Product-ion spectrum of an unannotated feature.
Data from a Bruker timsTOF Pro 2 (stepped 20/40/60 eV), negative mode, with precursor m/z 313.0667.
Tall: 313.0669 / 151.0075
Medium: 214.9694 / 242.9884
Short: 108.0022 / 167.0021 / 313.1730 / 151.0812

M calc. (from [M-H]-): 313.0667 + 1.0073 = 314.0740 Da
Mass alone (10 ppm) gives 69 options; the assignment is C13H15FN2O4S, error +1.0 ppm, RDBE 7.
Sub-formulas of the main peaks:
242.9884 C8H4FN2O4S-, loss of C5H10
214.9694 C7H2FNO4S-, loss of C6H12N
Here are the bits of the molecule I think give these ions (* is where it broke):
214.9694 *S(=O)(=O)c1cc2oc(=O)[nH]c2cc1F
Everything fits CCC1(C)CN(S(=O)(=O)c2cc3oc(=O)[nH]c3cc2F)C1, a C13H15FN2O4S molecule.
